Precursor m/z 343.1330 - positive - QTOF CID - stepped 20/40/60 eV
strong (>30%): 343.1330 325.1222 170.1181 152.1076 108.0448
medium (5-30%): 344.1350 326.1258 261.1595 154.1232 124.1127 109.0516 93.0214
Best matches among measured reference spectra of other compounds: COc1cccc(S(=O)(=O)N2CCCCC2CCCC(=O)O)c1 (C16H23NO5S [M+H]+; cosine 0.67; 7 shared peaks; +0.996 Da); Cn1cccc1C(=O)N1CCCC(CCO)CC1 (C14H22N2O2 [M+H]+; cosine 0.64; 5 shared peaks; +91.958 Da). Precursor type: [M+H]+. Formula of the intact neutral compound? C15H22N2O5S. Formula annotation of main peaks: 325.1222 C15H21N2O4S+, 170.1181 C9H16NO2+, 154.1232 C9H16NO+, 152.1076 C9H14NO+, 108.0448 C6H6NO+. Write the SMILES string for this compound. COc1cncc(S(=O)(=O)N2CCCCC2CCCC(=O)O)c1.
